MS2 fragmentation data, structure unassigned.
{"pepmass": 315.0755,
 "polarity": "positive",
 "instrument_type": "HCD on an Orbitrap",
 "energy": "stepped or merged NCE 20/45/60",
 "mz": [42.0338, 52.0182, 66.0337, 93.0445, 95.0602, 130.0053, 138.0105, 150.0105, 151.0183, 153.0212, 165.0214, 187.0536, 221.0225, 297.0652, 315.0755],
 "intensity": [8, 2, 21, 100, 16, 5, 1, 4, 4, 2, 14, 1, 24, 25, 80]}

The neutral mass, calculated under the [M+H]+ assumption, is 315.0755 - 1.0073 = 314.0682 Da.
Taking C14H11ClN6O from the 38 candidates at 5 ppm (-0.2 ppm error, RDBE 12).
Given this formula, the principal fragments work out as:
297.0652 C14H10ClN6+, loss of water (H2O)
221.0225 C9H6ClN4O+, loss of C5H6N2
95.0602 C5H7N2+, loss of C9H5ClN4O
93.0445 C5H5N2+, loss of C9H7ClN4O
Bond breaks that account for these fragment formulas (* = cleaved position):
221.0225 *C(=O)Nc1ccn(-c2ncccc2Cl)n1
95.0602 *c1ccnc(C)n1
93.0445 *c1ccnc(C)n1
Structure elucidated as Cc1nccc(C(=O)Nc2ccn(-c3ncccc3Cl)n2)n1; its formula is C14H11ClN6O.
